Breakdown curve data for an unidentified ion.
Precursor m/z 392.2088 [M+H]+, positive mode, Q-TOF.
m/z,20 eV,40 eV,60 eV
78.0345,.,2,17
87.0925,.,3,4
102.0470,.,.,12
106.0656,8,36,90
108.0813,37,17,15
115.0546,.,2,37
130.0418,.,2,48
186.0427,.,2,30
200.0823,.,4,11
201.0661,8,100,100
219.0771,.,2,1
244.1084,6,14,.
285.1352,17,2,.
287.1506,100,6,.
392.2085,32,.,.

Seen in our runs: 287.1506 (C15H19N4O2+) tops the low-energy scan, 201.0661 (C11H9N2O2+) tops the high-energy scan.
Q: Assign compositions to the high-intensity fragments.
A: 287.1506 C15H19N4O2+, 285.1352 C15H17N4O2+, 244.1084 C13H14N3O2+, 201.0661 C11H9N2O2+, 200.0823 C11H10N3O+, 130.0418 C7H4N3+, 108.0813 C7H10N+, 106.0656 C7H8N+
Q: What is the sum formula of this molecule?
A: C22H25N5O2
Q: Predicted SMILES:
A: COc1ccccc1-c1cc(C(=O)N2CCN(C(C)c3cccnc3)CC2)[nH]n1
